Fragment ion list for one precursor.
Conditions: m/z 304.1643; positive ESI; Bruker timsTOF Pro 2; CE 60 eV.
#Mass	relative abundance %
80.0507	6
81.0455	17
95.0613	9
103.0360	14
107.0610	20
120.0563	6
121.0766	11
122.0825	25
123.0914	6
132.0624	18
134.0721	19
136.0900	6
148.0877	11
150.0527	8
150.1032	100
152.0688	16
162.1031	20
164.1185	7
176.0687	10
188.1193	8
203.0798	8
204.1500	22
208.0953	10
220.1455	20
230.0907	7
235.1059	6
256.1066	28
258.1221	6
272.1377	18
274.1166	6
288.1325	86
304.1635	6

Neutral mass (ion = [M+H]+): 304.1643 - 1.0073 = 303.1570 Da.
Elemental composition C14H20F3N3O (+3.9 ppm, RDBE 5), picked from 22 formulas within 10 ppm.
Annotated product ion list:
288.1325 C13H17F3N3O+, loss of CH4
272.1377 C13H17F3N3+, loss of methanol (CH4O)
256.1066 C12H13F3N3+, loss of C2H8O
220.1455 C12H18N3O+, loss of C2H3F3
204.1500 C12H18N3+, loss of C2H3F3O
162.1031 C9H12N3+, loss of C5H9F3O
122.0825 C7H10N2+, loss of C7H11F3NO
This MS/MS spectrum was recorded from C1CN(c2ccnc(C(C)C)n2)CCC1(OC)C(F)(F)F, which has the formula C14H20F3N3O.
